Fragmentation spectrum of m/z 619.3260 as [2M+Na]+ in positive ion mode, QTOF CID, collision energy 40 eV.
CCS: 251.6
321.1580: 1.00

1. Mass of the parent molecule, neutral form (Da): 298.1681
2. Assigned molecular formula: C18H22N2O2
